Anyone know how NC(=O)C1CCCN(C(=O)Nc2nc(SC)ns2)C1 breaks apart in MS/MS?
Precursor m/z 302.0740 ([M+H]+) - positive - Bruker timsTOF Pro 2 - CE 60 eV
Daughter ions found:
- over 30%: 105.978 / 84.081 [C5H10N+]
- 5 to 30%: 173.980 [C4H4N3OS2+] / 112.076 [C6H10NO+] / 100.980 / 100.076 [C5H10NO+] / 74.006 / 69.008 [C2HN2O+]
- up to 5%: 114.012 / 78.967
Ion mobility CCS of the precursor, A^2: 164.9
